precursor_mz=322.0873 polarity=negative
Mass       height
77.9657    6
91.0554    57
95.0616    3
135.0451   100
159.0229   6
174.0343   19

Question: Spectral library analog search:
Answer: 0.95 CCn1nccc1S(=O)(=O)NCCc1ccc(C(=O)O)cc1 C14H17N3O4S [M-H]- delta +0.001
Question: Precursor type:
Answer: [M-H]-
Question: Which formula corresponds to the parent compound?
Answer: C14H17N3O4S
Question: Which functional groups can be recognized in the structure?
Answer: carboxylic acid, sulfonamide, benzene ring, pyrazole
Question: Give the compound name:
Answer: 4-[2-(1,4-dimethyl-1H-pyrazole-5-sulfonamido)ethyl]benzoic acid
Question: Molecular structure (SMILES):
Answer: Cc1cnn(C)c1S(=O)(=O)NCCc1ccc(C(=O)O)cc1
Question: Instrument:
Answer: Bruker timsTOF Pro 2
Question: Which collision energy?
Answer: 40 eV
Question: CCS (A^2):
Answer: 168.8
